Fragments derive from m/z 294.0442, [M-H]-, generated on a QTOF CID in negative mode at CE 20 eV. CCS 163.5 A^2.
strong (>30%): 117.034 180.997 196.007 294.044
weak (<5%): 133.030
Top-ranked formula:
C13H13NO5S
Inferred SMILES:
O=C(O)C(NS(=O)(=O)c1cc2ccccc2o1)C1CC1
